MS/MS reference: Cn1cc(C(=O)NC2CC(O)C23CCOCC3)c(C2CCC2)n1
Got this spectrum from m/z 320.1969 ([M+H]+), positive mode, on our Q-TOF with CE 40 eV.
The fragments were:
94.065 | 7,
108.081 | 5,
109.076 | 7,
133.076 | 4,
135.056 | 80,
135.092 | 21,
163.087 | 100,
178.098 | 7
